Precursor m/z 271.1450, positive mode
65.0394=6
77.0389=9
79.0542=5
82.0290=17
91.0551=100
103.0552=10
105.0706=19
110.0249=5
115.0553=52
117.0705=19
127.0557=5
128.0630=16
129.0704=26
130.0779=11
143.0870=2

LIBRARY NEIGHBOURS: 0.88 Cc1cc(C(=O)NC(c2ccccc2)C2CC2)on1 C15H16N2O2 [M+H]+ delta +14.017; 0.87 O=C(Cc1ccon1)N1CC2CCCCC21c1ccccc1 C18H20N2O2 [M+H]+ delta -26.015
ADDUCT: [M+H]+
CANDIDATE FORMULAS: C9H18N8S (+0.8 ppm), C7H20FN6O2P (+2.9 ppm), C16H18N2O2 (+3.3 ppm), C11H19ClN6 (+6.5 ppm), C11H24FO4P (-7.0 ppm); 19 CHNOPSFCl formulas within 10 ppm
FORMULA: C16H18N2O2
FRAGMENTS: 130.0779 C10H10+, 129.0704 C10H9+, 128.0630 C10H8+, 117.0705 C9H9+, 115.0553 C9H7+, 105.0706 C8H9+, 91.0551 C7H7+, 82.0290 C4H4NO+
DIAGNOSTIC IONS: 91.0551 = benzyl/tropylium, 77.0389 = phenyl
GROUPS: amide; benzene ring
SMILES: Cc1cc(C(=O)NC(Cc2ccccc2)C2CC2)on1
INSTRUMENT: Bruker timsTOF Pro 2
COLLISION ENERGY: 60 eV
CCS: 163.2
